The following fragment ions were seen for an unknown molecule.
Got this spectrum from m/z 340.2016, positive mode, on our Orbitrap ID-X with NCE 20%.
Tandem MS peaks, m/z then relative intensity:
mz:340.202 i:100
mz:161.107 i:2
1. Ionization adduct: [M+H]+
2. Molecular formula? C20H25N3O2
3. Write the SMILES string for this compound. Cc1ccccc1OCC(=O)NCC1CCN(c2ccncc2)CC1
